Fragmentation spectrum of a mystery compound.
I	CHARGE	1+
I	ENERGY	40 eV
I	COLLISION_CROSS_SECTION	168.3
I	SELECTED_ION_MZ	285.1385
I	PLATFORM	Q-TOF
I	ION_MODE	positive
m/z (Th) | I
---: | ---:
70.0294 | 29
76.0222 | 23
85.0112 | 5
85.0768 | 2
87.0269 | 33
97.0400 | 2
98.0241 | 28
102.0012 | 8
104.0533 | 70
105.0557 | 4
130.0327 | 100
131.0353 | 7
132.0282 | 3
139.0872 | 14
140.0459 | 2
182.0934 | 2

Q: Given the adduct [M+H]+, what is the neutral mass? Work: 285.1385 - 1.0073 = 284.1312 Da.
My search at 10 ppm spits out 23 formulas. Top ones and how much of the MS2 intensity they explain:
C12H20N4O2S +1.9 ppm, 97%
C9H21FN4O3S -2.2 ppm, 88%
C10H25N2O3PS -4.0 ppm, 86%
C7H21ClN8S +4.9 ppm, 78%
C14H18F2N2O2 -8.5 ppm, 60%
With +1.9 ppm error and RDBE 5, C12H20N4O2S fits the fragments better than the alternatives.
How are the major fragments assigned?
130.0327 C5H8NOS+, loss of C7H13N3O
104.0533 C4H10NS+, loss of C8H11N3O2
87.0269 C4H7S+, loss of C8H14N4O2
76.0222 C2H6NS+, loss of C10H15N3O2
70.0294 C3H4NO+, loss of C9H17N3OS
Substructures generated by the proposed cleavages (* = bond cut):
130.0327 *C(=O)N1CCSCC1
104.0533 *N1CCSCC1
87.0269 *CCSCC*
70.0294 *CCNC(*)=O
Annotation: N1(C(=O)NCCc2nc(C(C)C)no2)CCSCC1, C12H20N4O2S
